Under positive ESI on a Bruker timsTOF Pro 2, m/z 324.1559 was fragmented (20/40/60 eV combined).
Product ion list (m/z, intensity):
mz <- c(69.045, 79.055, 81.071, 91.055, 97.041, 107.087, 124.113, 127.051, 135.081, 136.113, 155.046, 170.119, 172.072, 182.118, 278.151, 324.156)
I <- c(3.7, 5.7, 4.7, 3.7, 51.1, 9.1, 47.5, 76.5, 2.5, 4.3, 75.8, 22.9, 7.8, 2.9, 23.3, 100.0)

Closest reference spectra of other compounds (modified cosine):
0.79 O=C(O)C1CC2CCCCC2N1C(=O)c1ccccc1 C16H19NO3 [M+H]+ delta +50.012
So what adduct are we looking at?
[M+H]+
Possible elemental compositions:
C15H21N3O5 (+1.6 ppm), C15H30ClNS2 (-6.8 ppm), C14H22N5O2P (-7.7 ppm), C15H22ClN5O (-8.2 ppm), C12H25N3O5S (-8.9 ppm); 34 CHNOPSFCl formulas within 10 ppm
Formula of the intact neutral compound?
C15H21N3O5
Identify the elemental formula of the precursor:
C15H22N3O5+
What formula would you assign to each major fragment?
278.151 C14H20N3O3+, 172.072 C6H10N3O3+, 170.119 C9H16NO2+, 155.046 C6H7N2O3+, 127.051 C5H7N2O2+, 124.113 C8H14N+, 107.087 C8H11+, 97.041 C4H5N2O+
Deduced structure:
Cc1noc(COCC(=O)N2C(C(=O)O)CC3CCCCC32)n1
